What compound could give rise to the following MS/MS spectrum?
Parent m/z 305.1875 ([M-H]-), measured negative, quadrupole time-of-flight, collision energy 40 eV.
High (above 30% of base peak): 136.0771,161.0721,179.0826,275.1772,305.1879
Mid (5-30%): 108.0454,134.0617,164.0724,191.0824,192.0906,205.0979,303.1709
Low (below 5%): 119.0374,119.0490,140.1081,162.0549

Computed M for [M-H]-: 305.1875 + 1.0073 = 306.1948
10 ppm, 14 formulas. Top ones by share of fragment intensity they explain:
C10H26N8OS -0.8 ppm, 83%
C17H26N2O3 +1.4 ppm, 100%
C12H27ClN6O +4.2 ppm, 59%
C10H23FN8O2 +6.5 ppm, 56%
C17H26N2O3 explains the most fragment signal, so it is taken as the formula (+1.4 ppm, 6 rings plus double bonds).
Assign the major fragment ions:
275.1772 C16H23N2O2-, loss of formaldehyde (CH2O)
179.0826 C9H11N2O2-, loss of C8H14O
161.0721 C9H9N2O-, loss of C8H16O2
136.0771 C8H10NO-, loss of C9H15NO2
134.0617 C8H8NO-, loss of C9H17NO2
Fragment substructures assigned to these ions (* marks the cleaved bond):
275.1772 *C1(CCC)CCN(C(=O)c2cc(C)c(CC)nc2O)C1
179.0826 *N(*)C(=O)c1cc(C)c(CC)nc1O
136.0771 *c1cc(C)c(CC)nc1O
134.0617 *c1cc(C)c(CC)nc1O
Verdict: CCCC1(CO)CCN(C(=O)c2cc(C)c(CC)nc2O)C1 (formula C17H26N2O3).
